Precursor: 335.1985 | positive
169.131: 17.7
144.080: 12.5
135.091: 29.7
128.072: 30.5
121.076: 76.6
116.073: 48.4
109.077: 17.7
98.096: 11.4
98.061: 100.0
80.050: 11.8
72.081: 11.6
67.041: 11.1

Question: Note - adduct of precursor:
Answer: [M+H]+
Question: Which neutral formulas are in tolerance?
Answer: C19H22N6 (+1.9 ppm), C11H23F5N6 (+2.4 ppm), C16H26N6S (-8.2 ppm), C13H27ClN6O2 (+8.4 ppm); 30 CHNOPSFCl formulas within 10 ppm
Question: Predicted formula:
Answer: C19H22N6
Question: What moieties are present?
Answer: aniline nitrogen; benzene ring; pyrrolidine; imidazole; pyrimidine
Question: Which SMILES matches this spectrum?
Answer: Cc1nc(Nc2ccccc2)cc(N2CCC(c3nccn3C)C2)n1
Question: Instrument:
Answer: Bruker timsTOF Pro 2
Question: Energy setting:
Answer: 60 eV
Question: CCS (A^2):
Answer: 183.0
